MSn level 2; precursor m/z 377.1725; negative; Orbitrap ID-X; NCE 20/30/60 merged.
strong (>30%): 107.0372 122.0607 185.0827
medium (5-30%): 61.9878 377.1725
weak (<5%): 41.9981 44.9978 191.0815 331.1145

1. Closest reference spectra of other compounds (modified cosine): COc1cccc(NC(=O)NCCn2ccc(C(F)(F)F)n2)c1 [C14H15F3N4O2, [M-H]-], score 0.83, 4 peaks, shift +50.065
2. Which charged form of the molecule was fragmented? [M-H]-
3. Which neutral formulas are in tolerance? C15H23ClN10 (+0.5 ppm), C20H22N6O2 (-1.7 ppm), C17H28F2N2O3S (+2.4 ppm), C12H24ClFN10O (-2.5 ppm), C13H28F2N2O8 (-4.2 ppm); 44 CHNOPSFCl formulas within 5 ppm
4. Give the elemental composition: C20H22N6O2
5. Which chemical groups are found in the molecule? methoxy; urea; benzene ring; pyrazole
6. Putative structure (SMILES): c1cccc(NC(=O)NCCn2nc(-c3cnccn3)cc2C2CC2)c1OC
